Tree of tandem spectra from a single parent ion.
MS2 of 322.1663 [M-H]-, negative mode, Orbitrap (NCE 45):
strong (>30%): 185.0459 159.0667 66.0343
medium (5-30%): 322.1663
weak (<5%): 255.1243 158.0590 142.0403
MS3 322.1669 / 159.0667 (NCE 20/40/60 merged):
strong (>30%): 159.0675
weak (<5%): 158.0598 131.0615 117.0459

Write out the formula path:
C18H20N5O-, minus C10H13NO gives C8H7N4-
Q: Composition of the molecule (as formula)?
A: C18H21N5O
Q: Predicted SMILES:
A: C(C)(C)CC(C(=O)Nc1cccc(-c2ncn[nH]2)c1)n1cccc1
